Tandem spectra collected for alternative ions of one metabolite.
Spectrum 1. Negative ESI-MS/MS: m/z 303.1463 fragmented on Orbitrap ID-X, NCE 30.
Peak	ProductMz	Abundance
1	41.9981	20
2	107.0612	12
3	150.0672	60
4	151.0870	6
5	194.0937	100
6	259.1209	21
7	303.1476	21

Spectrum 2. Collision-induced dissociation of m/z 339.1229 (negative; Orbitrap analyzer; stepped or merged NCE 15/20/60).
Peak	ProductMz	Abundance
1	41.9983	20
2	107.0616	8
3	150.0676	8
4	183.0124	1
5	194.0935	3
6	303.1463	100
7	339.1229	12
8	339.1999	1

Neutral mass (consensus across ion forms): 304.1536 from 303.1463 as [M-H]-, 304.1535 from 339.1229 as [M+Cl]-
{"formula": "C15H20N4O3", "fragments": "from the [M+Cl]- precursor, 303.1463 C15H19N4O3-; 150.0676 C7H8N3O-; 107.0616 C6H7N2-; 41.9983 CNO-", "smiles": "Cc1onc(C)c1CNC(=O)c1n[nH]c2c1CC(C)OC2C"}
